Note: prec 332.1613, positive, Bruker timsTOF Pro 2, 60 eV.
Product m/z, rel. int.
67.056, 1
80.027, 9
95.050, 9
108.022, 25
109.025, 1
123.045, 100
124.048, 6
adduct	[M+H]+
fragments	123.045 C7H7O2+, 95.050 C6H7O+
formula	C17H21N3O4
rdbe	9
groups	amide; morpholine; furan
smiles	CCc1occc1C(=O)N1CCOC(C)C1c1nc(C2CC2)no1
